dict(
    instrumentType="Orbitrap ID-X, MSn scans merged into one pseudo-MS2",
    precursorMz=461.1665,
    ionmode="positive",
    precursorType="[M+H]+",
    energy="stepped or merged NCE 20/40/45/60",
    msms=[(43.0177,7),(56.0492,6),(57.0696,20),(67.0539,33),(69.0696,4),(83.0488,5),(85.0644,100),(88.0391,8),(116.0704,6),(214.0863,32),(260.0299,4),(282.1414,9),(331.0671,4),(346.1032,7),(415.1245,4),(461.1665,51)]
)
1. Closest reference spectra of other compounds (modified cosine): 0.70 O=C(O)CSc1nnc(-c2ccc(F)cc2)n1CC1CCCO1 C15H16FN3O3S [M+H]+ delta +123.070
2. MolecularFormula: C19H26F2N4O5S
3. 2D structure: CCOC(=O)N1CCN(c2nc(F)c3c(c2F)S(=O)(=O)CCN3CC2CCCO2)CC1
